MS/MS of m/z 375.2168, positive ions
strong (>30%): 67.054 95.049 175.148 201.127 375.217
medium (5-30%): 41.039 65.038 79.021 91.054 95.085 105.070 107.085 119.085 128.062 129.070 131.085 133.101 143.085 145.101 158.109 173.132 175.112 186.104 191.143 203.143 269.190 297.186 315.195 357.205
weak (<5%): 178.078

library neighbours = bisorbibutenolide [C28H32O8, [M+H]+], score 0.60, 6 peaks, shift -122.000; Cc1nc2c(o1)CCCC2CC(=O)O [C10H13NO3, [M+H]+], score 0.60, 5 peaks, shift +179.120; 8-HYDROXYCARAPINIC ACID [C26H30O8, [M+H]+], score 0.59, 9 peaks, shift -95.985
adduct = [M+H-2H2O]+
formula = C22H34O7
class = Lipids and lipid-like molecules > Prenol lipids
smiles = C=CC1(C)CC(=O)C2(O)C(C)(O1)C(O)C(OC(C)=O)C1C(C)(C)CCC(O)C12C
name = Isoforskolin
reported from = Excoecaria cochinchinensis
instrument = Orbitrap ID-X, MSn scans merged into one pseudo-MS2
collision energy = stepped or merged NCE 20/30/40/60
